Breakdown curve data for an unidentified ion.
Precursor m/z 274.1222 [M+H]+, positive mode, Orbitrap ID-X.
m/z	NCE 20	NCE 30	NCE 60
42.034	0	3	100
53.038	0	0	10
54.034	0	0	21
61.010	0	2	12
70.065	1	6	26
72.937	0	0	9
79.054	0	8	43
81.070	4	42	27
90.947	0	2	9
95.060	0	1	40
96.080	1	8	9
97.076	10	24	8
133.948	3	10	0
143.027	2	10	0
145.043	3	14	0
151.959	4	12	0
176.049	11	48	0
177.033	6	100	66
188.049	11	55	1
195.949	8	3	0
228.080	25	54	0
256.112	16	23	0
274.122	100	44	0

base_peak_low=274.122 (C11H20N3O3S+); base_peak_high=42.034 (C2H4N+)
Q: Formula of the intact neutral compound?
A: C11H19N3O3S
Q: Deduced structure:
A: Cc1nc(S(=O)(=O)N2CCCC2CCO)cn1C
